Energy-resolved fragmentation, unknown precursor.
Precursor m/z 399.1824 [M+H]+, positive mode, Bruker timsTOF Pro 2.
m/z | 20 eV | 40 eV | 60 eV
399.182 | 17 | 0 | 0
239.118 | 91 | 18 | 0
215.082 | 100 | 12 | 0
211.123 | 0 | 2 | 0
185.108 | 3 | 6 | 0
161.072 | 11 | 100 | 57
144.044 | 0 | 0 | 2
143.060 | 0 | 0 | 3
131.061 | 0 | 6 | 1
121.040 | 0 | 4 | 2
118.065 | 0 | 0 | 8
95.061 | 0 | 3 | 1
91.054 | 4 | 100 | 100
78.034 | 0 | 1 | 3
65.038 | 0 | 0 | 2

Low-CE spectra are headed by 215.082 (C12H11N2O2+); high-CE spectra are headed by 91.054 (C7H7+).
Formula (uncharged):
C24H22N4O2
Predicted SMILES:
Cc1cccc2c(=O)n(CCC(=O)N(Cc3ccccc3)c3ccccn3)cnc12
